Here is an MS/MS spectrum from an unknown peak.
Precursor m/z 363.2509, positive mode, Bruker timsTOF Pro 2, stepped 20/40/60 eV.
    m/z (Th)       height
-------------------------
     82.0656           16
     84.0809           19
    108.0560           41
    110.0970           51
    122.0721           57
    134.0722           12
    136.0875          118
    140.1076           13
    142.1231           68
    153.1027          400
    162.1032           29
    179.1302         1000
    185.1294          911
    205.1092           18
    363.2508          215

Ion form [M+H]+; neutral M computed as 363.2509 - 1.0073 = 362.2436.
24 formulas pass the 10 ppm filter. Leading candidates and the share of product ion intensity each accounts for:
C15H31FN6O3 -1.5 ppm, 94%
C18H30N6O2 +1.7 ppm, 100%
C16H35N4O3P -2.9 ppm, 91%
C18H35FN2O2S +9.1 ppm, 98%
Result: C18H30N6O2 (+1.7 ppm, RDBE 7). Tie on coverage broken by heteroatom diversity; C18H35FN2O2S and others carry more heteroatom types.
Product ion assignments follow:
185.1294 C9H17N2O2+, loss of C9H14N4
179.1302 C9H15N4+, loss of C9H16N2O2
153.1027 C8H13N2O+, loss of C10H18N4O
142.1231 C8H16NO+, loss of C10H15N5O
136.0875 C7H10N3+, loss of C11H21N3O2
Annotated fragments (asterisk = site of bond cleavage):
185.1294 *C(=O)NC1CCN(CCOC)CC1
179.1302 *N1CCCN(c2cccnn2)CC1
153.1027 *CCN1CCC(NC(*)=O)CC1
142.1231 *C1CCN(CCOC)CC1
The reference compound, COCCN1CCC(NC(=O)N2CCCN(c3cccnn3)CC2)CC1, has the formula C18H30N6O2.
